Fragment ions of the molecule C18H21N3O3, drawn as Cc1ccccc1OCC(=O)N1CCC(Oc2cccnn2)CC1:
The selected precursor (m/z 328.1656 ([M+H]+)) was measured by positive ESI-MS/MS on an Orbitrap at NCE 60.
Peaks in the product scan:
#1 42.034,283
#2 56.049,76
#3 67.054,114
#4 68.049,325
#5 82.065,326
#6 83.073,718
#7 84.080,274
#8 91.054,795
#9 93.070,356
#10 96.080,186
#11 97.039,181
#12 109.064,276
#13 110.060,76
#14 119.060,161
#15 121.065,999
#16 125.083,111
